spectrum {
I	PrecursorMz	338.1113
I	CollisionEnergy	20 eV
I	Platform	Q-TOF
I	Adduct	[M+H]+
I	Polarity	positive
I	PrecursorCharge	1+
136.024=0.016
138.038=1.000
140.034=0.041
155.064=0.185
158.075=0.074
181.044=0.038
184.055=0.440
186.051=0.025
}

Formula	C14H19N5OS2
Fragments	184.055 C7H10N3OS+, 181.044 C8H9N2OS+, 158.075 C6H12N3S+, 155.064 C7H11N2S+, 138.038 C7H8NS+
Smiles	CCCCc1nnc(NC(=O)NC(c2nccs2)C2CC2)s1
